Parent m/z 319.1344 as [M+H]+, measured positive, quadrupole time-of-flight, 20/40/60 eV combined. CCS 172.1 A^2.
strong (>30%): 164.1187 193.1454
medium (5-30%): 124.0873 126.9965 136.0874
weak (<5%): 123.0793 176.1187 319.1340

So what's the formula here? C14H18N6OS. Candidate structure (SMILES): N1(C(=O)Nc2nccs2)CCCC(c2nnc3n2CCC3)C1.
